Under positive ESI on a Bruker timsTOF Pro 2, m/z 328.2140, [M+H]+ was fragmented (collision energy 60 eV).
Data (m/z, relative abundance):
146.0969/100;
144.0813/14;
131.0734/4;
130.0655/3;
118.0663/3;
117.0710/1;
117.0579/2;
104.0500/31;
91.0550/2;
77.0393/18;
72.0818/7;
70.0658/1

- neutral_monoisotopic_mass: 327.2059
- Which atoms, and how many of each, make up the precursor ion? C18H26N5O+
- How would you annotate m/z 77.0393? C6H5+
- From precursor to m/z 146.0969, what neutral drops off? C8H14N4O
- Formula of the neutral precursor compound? C18H25N5O
- Which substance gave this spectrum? N-{1-[2-(dimethylamino)ethyl]-1H-pyrazol-3-yl}-1-phenylpyrrolidine-2-carboxamide
- Annotated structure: CN(C)CCn1ccc(NC(=O)C2CCCN2c2ccccc2)n1
